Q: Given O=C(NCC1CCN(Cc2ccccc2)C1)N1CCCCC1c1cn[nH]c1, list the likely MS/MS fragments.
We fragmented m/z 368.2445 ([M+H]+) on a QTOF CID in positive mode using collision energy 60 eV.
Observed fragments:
	80.0502/7
	81.0461/18
	82.0659/4
	91.0553/100
	106.0659/2
	107.0609/8
	125.0717/3
	133.0769/4
	135.0926/5
	150.1030/3
CCS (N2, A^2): 188.5
